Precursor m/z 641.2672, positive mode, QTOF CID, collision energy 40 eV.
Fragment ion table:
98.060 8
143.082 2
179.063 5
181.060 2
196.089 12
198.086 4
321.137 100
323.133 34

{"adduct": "[2M+H]+", "formula": "C17H21ClN2O2", "precursor_ion": "C34H43Cl2N4O4+", "fragments": "321.137 C17H22ClN2O2+; 196.089 C11H15ClN+; 179.063 C11H12Cl+; 98.060 C5H8NO+", "rdbe": "8", "smiles": "c1(C2(CNC(=O)C3CCCC(=O)N3)CCC2)ccc(Cl)cc1"}
